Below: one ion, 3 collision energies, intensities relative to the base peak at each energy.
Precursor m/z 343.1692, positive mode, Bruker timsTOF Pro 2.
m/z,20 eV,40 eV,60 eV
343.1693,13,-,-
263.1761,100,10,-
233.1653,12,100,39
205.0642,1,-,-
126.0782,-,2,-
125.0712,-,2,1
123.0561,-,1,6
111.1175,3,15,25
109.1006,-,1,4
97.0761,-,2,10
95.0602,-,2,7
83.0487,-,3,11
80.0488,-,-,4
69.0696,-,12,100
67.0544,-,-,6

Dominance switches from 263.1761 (C15H23N2O2+) to 69.0696 (C5H9+) across the collision energy range.
1. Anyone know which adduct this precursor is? [M+H]+
2. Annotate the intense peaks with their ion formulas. 263.1761 C15H23N2O2+; 233.1653 C14H21N2O+; 111.1175 C8H15+; 83.0487 C5H7O+; 69.0696 C5H9+
3. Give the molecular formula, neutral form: C16H26N2O4S
4. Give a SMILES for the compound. CC1(C)CCC(c2nc(C3(S(C)(=O)=O)CCOCC3)no2)CC1
